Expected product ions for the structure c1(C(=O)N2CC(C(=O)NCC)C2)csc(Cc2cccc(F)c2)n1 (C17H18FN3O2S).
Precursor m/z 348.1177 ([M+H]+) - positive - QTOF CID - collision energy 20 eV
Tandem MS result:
100.076, int 3 (C5H10NO+) / 111.092, int 2 (C6H11N2+) / 130.087, int 6 / 220.023, int 31 (C11H7FNOS+) / 237.050, int 4 (C11H10FN2OS+) / 238.034, int 2 / 249.050, int 30 (C12H10FN2OS+) / 277.081, int 4 (C14H14FN2OS+) / 291.060, int 11 (C14H12FN2O2S+) / 303.061, int 6 (C15H12FN2O2S+) / 348.119, int 100 (C17H19FN3O2S+)
Collision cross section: 182.9
